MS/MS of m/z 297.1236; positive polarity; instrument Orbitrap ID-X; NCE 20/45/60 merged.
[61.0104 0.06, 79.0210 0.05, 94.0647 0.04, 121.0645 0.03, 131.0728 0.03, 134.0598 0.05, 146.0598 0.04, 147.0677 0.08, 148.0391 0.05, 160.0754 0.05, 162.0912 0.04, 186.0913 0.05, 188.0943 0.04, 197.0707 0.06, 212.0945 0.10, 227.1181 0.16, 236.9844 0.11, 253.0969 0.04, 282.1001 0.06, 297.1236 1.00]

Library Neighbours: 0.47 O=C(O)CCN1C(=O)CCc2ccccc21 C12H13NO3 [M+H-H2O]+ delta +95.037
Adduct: [M+H]+
Formula: C17H16N2O3
Fragments: 282.1001 C16H14N2O3+, 253.0969 C15H13N2O2+, 188.0943 C11H12N2O+
Neutral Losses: CH3 (a methyl radical) to 282.1001
Rdbe: 11
Class: Organoheterocyclic compounds > Azoles > Pyrazoles
Groups: phenol, methoxy, benzene ring, pyrazole
Smiles: COc1ccc(-c2c(-c3ccc(O)cc3O)n[nH]c2C)cc1
